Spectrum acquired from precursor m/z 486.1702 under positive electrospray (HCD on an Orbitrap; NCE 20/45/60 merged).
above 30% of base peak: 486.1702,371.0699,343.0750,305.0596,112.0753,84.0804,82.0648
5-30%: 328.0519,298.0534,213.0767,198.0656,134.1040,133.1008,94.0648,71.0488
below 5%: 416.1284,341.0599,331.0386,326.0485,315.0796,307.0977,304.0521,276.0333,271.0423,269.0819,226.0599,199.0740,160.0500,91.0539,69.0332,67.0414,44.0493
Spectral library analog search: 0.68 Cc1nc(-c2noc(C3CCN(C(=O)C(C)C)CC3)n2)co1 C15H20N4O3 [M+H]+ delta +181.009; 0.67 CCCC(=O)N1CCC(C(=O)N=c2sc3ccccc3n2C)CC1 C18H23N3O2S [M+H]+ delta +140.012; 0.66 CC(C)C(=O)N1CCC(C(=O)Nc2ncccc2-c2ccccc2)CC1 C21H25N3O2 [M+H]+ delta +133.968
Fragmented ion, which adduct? [M+H]+
Candidate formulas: C24H25ClFN5O3 (-0.1 ppm), C14H28N7O10P (-1.2 ppm), C22H29F2N3O3S2 (+2.2 ppm), C15H34Cl2FN5O5S (-2.6 ppm), C12H28ClF3N9O4P (-2.7 ppm); 156 CHNOPSFCl formulas within 5 ppm
Neutral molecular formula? C24H25ClFN5O3
From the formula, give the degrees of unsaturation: 14
Which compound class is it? Organoheterocyclic compounds > Diazanaphthalenes > Benzodiazines
Please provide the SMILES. CN(C)CC=CC(=O)Nc1cc2c(Nc3ccc(F)c(Cl)c3)ncnc2cc1OC1CCOC1
Proposed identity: Afatinib
